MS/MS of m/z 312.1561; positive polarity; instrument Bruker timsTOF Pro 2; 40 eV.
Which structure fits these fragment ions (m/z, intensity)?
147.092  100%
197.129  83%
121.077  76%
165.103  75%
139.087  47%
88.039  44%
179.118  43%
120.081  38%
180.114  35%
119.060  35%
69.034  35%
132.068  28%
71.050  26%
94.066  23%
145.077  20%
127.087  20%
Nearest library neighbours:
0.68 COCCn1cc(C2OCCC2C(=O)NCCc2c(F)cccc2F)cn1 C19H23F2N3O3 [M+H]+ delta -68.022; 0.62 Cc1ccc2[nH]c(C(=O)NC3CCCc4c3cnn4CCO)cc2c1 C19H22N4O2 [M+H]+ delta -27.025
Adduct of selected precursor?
[M+H]+
Give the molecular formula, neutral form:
C14H21N3O5
Propose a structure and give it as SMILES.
COCCn1cc(C2OCCC2C(=O)NC(C)C(=O)O)cn1
